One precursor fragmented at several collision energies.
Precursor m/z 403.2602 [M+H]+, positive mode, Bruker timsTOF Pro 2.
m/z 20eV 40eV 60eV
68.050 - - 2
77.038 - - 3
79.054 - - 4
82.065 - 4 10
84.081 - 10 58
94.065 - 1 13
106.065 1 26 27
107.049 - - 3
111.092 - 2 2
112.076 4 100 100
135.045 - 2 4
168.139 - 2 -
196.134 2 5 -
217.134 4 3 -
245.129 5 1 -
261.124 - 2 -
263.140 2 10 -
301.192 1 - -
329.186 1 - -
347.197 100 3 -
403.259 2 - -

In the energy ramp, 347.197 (C19H27N2O4+) starts as the base peak and 112.076 (C6H10NO+) ends as it.
Q: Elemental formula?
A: C23H34N2O4
Q: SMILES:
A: CC(C)(C)OC(=O)C(NC(=O)C1CCN(C(=O)C(C)(C)C)CC1)c1ccccc1
Q: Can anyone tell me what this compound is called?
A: tert-butyl (2S)-2-{[1-(2,2-dimethylpropanoyl)piperidin-4-yl]formamido}-2-phenylacetate
